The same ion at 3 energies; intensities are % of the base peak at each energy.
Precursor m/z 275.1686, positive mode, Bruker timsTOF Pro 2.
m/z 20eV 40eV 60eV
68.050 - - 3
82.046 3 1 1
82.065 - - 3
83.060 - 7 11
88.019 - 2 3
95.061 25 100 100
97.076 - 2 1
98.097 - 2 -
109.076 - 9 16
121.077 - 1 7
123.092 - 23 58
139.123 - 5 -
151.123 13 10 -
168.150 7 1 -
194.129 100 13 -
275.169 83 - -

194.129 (C10H16N3O+) dominates at low energy and 95.061 (C5H7N2+) at high energy.
Q: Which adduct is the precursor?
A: [M+H]+
Q: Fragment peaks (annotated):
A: 194.129 C10H16N3O+, 151.123 C9H15N2+, 123.092 C7H11N2+, 109.076 C6H9N2+, 95.061 C5H7N2+, 83.060 C4H7N2+
Q: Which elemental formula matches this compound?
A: C12H20F2N4O
Q: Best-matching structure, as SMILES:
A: FC(F)CNC(=O)NCC(c1ccnn1C)C(C)C
